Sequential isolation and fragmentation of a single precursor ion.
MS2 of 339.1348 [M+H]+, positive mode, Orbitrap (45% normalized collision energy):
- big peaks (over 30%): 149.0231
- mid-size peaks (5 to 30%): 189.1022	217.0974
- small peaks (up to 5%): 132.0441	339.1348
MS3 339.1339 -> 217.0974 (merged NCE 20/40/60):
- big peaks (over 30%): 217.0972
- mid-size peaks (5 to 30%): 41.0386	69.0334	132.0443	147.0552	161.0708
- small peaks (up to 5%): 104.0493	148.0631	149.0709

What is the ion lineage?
C19H19N2O4+ -(C7H6O2)-> C12H13N2O2+
Q: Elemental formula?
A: C19H18N2O4
Q: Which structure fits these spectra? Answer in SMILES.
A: Cc1cc(NC(=O)c2ccc3c(c2)OCO3)ccc1N1CCCC1=O
